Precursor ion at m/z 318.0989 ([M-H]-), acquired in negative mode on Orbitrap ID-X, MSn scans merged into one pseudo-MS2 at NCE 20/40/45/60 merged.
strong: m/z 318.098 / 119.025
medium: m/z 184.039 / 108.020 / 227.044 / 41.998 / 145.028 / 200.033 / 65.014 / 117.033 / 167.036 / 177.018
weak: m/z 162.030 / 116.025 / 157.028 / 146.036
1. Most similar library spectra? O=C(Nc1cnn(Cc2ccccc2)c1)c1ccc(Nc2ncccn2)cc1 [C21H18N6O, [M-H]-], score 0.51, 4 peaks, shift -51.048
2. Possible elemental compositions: C17H21NOS2 (-0.9 ppm), C9H23ClFN5S2 (-1.8 ppm), C17H13N5O2 (-2.3 ppm), C12H21F4NS2 (+3.2 ppm); 24 CHNOPSFCl formulas within 5 ppm
3. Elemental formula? C17H13N5O2
4. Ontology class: Organic oxygen compounds > Organooxygen compounds > Ethers
5. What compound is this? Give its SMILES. O=c1nc(Oc2cnn(Cc3ccccc3)c2)[nH]c2cnccc12
